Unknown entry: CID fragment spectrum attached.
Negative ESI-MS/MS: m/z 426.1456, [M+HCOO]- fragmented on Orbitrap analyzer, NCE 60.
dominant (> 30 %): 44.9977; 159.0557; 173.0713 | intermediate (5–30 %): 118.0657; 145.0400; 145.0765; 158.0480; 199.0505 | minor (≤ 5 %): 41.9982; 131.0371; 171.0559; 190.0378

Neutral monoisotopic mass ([M+HCOO]-): 426.1456 - 44.9982 = 381.1474 Da
49 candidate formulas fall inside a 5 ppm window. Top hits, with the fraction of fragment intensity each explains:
C24H19N3O2 -0.9 ppm, 100%
C19H20ClN7 +1.4 ppm, 100%
C21H20FN3O3 -3.9 ppm, 100%
The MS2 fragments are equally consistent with C21H20FN3O3 and with C24H19N3O2; C21H20FN3O3 is the formula (-3.9 ppm, RDBE 13).
Main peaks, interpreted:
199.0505 C11H7N2O2-, loss of C11H14FNO3
173.0713 C10H9N2O-, loss of C12H12FNO4
159.0557 C9H7N2O-, loss of C13H14FNO4
145.0765 C9H9N2-, loss of C13H12FNO5
145.0400 C8H5N2O-, loss of C14H16FNO4
131.0371 C8H5NO-, loss of C14H16FN2O4
Cleavage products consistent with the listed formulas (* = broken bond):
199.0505 *C(=O)Cn1c(C)nc2ccccc2c1=O
173.0713 *Cn1c(C)nc2ccccc2c1=O
159.0557 *n1c(C)nc2ccccc2c1=O
145.0400 *c1nc2ccccc2c(=O)n1*
Match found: C21H20FN3O3 / c12ccccc1c(=O)n(CC(=O)NC1CCc3cc(F)c(OC)cc31)c(C)n2
